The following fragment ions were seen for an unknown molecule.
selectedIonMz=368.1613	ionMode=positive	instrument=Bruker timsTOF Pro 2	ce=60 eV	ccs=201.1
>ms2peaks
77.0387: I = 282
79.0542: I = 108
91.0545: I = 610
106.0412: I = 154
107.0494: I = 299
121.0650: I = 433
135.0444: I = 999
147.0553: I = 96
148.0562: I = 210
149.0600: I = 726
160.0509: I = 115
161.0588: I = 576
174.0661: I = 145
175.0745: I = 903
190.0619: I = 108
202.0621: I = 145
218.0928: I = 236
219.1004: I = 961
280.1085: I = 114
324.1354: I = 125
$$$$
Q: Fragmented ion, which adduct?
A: [M+H]+
Q: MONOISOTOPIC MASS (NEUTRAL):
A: 367.1532
Q: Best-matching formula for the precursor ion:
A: C20H22N3O4+
Q: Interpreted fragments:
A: 149.0600 C9H9O2+, 135.0444 C8H7O2+, 91.0545 C7H7+
Q: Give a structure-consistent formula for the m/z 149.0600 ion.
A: C9H9O2+
Q: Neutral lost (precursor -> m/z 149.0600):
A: C11H13N3O2
Q: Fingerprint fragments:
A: 135.0444 = methylenedioxybenzyl or methoxybenzoyl, 77.0387 = phenyl
Q: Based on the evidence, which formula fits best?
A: C20H21N3O4
Q: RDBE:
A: 12
Q: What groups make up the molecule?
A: amide, methoxy, aniline nitrogen, benzene ring, morpholine
Q: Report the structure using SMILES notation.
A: COc1cc(C(=O)Nc2ccc3oc(N4CCOCC4)nc3c2)ccc1C
Q: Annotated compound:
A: 3-methoxy-4-methyl-N-[2-(morpholin-4-yl)-1,3-benzoxazol-5-yl]benzamide
